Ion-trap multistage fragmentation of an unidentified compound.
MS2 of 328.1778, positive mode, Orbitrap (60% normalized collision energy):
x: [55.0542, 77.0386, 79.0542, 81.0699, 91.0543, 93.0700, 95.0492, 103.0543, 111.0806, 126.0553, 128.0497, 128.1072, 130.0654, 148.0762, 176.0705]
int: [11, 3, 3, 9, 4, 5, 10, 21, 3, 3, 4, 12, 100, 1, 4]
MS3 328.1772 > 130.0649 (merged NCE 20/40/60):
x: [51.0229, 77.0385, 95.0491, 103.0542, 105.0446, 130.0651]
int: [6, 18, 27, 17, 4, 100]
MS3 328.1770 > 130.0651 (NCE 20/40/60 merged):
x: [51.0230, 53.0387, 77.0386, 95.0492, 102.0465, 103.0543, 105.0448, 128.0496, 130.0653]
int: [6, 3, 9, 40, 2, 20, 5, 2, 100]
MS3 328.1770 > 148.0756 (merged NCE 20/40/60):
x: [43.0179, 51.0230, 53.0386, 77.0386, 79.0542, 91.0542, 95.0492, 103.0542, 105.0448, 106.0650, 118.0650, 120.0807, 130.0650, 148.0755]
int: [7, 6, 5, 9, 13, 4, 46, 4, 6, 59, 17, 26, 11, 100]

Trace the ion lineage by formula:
C17H22N5O2+ -(C8H12N4O)-> C9H10NO+
ADDUCT	[M+H]+
FORMULA	C17H21N5O2
SMILES	O=C(NCc1cn(-c2ccccc2)nn1)N1CCC2(CCOC2)C1
